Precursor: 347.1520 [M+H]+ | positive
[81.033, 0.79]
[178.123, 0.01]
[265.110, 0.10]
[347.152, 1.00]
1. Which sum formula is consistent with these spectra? C19H23ClN2O2
2. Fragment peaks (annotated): 265.110 C14H18ClN2O+; 81.033 C5H5O+
3. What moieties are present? amide; tertiary amine; benzene ring; piperidine; furan; aryl chloride
4. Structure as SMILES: c1cc(CC(=O)NCC2CCN(Cc3ccco3)CC2)ccc1Cl
5. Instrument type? Orbitrap ID-X
6. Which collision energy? 20% (normalized)
